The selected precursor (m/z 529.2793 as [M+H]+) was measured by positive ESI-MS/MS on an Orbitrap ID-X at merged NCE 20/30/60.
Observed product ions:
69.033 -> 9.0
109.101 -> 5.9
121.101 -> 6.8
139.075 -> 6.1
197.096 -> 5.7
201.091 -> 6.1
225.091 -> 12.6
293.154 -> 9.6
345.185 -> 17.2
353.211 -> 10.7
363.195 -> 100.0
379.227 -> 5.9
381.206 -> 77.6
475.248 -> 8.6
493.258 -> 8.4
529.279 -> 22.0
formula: C30H40O8
groups: carboxylic acid; ketone; alcohol; steroid-type tetracycle
smiles: O=C(CC(C)C(=O)O)CC(C)C1CC(=O)C2(C)C3=C(C(=O)C(O)C12C)C1(C)CCC(=O)C(C)(C)C1CC3=O
name: Deacetyl ganoderic acid F
